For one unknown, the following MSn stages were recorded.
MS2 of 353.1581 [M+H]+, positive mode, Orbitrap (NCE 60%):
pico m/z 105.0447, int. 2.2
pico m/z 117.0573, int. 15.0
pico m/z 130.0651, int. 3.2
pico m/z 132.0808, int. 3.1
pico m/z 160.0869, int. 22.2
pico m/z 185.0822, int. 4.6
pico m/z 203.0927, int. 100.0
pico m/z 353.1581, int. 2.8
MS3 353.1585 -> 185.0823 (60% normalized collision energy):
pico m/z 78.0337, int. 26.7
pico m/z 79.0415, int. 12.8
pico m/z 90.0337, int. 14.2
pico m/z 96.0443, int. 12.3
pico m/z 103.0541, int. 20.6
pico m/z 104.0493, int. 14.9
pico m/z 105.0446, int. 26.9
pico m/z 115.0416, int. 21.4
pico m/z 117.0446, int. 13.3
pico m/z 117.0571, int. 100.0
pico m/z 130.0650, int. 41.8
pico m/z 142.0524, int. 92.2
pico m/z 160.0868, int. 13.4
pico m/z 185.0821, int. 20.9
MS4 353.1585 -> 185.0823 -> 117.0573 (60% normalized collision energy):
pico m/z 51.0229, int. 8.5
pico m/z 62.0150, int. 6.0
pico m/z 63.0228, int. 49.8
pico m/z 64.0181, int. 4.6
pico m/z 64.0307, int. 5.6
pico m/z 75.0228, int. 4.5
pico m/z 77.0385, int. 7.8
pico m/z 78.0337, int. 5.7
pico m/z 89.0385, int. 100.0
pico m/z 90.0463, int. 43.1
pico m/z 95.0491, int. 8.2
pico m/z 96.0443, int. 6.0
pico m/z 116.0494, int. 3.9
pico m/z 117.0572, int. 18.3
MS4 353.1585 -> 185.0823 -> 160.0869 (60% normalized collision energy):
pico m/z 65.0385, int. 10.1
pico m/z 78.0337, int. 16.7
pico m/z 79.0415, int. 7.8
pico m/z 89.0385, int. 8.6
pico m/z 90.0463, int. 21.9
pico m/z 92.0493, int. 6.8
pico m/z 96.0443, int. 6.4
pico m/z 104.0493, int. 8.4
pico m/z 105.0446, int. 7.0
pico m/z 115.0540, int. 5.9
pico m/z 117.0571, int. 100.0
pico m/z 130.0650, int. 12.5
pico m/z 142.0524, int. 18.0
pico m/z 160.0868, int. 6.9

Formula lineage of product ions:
C17H20F3N4O+ -(C7H11F3O)-> C10H9N4+
Question: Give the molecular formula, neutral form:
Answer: C17H19F3N4O
Question: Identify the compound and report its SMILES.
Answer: Cn1nc(-c2cccnc2)cc1C(=O)NC1(C(F)(F)F)CCCCC1
